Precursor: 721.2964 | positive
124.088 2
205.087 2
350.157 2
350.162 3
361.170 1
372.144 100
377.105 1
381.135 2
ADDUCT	[2M+Na]+
FORMULA	C19H19N5O2
GROUPS	amide; methoxy; benzene ring; pyrazole; pyrimidine
SMILES	COc1ccc(-n2nc(C(=O)Nc3cnc(C4CC4)nc3)cc2C)cc1
INSTRUMENT	Bruker timsTOF Pro 2
COLLISION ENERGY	stepped 20/40/60 eV
CCS	259.8
